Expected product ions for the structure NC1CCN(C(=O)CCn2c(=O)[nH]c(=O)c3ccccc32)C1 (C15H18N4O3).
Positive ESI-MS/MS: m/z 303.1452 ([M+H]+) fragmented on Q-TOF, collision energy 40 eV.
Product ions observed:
strong (>30%): 132.045 175.051 [C9H7N2O2+] 163.051 [C8H7N2O2+]
medium (5-30%): 141.103 [C7H13N2O+] 87.092 [C4H11N2+] 70.066 [C4H8N+] 217.061 [C11H9N2O3+]
weak (<5%): 189.067 [C10H9N2O2+] 146.025 [C8H4NO2+]
